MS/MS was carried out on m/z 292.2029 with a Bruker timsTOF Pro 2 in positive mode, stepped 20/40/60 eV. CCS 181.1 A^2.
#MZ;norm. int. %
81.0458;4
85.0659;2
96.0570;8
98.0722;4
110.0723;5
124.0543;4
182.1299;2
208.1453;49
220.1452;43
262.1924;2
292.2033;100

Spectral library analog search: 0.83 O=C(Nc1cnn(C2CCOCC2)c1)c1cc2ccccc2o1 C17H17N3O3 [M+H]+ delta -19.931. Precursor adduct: [M+H]+. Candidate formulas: C9H25N9S (+0.9 ppm), C16H25N3O2 (+3.3 ppm), C9H22FN9O (+8.5 ppm); 9 CHNOPSFCl formulas within 10 ppm. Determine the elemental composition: C16H25N3O2. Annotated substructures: amide, pyrazole. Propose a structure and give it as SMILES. Cc1nn(C2CCOCC2)cc1NC(=O)CCCC1CC1.
